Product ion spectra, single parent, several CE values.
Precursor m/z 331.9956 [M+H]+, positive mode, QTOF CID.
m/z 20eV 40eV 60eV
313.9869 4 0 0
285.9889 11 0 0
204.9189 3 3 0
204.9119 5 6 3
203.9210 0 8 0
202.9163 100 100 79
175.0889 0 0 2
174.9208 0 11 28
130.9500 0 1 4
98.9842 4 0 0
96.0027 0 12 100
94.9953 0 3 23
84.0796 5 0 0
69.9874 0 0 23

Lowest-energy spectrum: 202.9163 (C6H4BrOS+) on top. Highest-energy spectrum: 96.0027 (C5H4S+) on top.
Formula: C12H14BrNO3S
Smiles: Cc1sc(C(=O)N2CCCCC2C(=O)O)cc1Br
